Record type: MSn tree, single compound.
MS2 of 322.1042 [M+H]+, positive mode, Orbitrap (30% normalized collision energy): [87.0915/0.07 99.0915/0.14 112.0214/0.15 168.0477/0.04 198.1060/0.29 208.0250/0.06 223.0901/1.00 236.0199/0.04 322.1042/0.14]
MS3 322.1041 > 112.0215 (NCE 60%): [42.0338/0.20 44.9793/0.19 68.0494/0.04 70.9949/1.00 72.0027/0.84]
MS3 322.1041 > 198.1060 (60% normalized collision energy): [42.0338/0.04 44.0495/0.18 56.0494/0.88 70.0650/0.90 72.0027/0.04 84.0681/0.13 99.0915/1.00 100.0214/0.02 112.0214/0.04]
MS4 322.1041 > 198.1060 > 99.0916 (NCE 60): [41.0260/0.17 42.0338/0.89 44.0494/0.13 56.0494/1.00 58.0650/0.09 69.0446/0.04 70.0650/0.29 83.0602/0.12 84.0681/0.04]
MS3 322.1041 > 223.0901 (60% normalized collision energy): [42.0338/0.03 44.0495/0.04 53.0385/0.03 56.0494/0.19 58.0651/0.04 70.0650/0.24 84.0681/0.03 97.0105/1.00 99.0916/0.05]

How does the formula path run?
C15H20N3OS2+ -(C10H14N2OS)-> C5H6NS+
C15H20N3OS2+ -(C6H4OS)-> C9H16N3S+ -(C4H5NS)-> C5H11N2+
C15H20N3OS2+ -(C4H5NS)-> C11H15N2OS+
1. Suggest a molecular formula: C15H19N3OS2
2. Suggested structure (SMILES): Cc1csc(CN2CCN(C(=O)Cc3cccs3)CC2)n1
